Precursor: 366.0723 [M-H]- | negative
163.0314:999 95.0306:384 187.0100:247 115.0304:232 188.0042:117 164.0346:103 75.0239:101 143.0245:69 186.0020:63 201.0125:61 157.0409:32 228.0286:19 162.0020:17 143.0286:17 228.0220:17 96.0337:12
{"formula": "C19H14FN3O2S", "fragments": "187.0100 C10H5NOS-; 95.0306 C6H4F-; 75.0239 C6H3-", "groups": "amide; methoxy; nitrile; benzene ring; thiazole; aryl fluoride", "smiles": "c1cc(-c2csc(NC(=O)c3ccccc3F)n2)cc(CC#N)c1OC", "instrument": "Bruker timsTOF Pro 2", "collision_energy": "60 eV", "ccs": "194.5"}
